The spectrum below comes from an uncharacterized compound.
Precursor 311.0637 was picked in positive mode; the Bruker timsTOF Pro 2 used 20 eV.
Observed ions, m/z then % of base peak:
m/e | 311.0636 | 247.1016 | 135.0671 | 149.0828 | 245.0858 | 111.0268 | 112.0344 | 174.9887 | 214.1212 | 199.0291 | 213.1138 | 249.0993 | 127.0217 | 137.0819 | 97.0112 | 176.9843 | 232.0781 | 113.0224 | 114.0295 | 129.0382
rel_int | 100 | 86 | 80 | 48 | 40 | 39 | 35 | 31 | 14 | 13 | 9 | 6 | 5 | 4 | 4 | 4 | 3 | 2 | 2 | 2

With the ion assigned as [M+H]+, the free molecule has mass 311.0637 - 1.0073 = 310.0564.
The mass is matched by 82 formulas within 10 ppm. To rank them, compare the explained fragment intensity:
C12H14N4O2S2 +2.0 ppm, 85%
C13H20Cl2O2S +1.0 ppm, 53%
C12H20ClO3PS +1.6 ppm, 53%
With C12H14N4O2S2, the peak at m/z 135.0671 becomes C6H7N4+; with C13H20Cl2O2S it stays unassigned.
Formula C12H14N4O2S2 matches the most product ion signal (+2.0 ppm, 8 rings plus double bonds).
My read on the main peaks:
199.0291 C6H7N4O2S+, loss of C6H8S
174.9887 C6H7O2S2+, loss of C6H8N4
135.0671 C6H7N4+, loss of C6H8O2S2
112.0344 C6H8S+, loss of C6H7N4O2S
111.0268 C6H7S+, loss of C6H8N4O2S
Matched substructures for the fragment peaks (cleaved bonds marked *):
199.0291 *S(=O)(=O)Nc1nn(C)c(C)c1C#N
174.9887 *S(=O)(=O)c1cc(C)c(C)s1
135.0671 *Nc1nn(C)c(C)c1C#N
112.0344 *c1cc(C)c(C)s1
We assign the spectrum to N-(4-cyano-1,5-dimethyl-1H-pyrazol-3-yl)-4,5-dimethylthiophene-2-sulfonamide, formula C12H14N4O2S2, SMILES Cc1cc(S(=O)(=O)Nc2nn(C)c(C)c2C#N)sc1C.
